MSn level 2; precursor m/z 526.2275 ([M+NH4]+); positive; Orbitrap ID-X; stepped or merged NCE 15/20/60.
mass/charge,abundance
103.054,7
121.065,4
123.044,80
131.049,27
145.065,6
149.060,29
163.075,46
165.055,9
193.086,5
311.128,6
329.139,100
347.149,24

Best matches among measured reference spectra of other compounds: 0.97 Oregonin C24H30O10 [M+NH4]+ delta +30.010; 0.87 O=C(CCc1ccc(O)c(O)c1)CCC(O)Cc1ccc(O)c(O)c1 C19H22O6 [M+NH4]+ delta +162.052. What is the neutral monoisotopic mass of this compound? 508.1945. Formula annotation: C25H32O11. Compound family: Phenylpropanoids and polyketides > Diarylheptanoids > Linear diarylheptanoids. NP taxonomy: Shikimates and Phenylpropanoids > Diarylheptanoids. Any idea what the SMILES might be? O=C(CCc1ccc(O)c(O)c1)CC(CCc1ccc(O)c(O)c1)OC1OC(CO)C(O)C(O)C1O. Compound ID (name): Hirsutanonol5-O-glucoside.
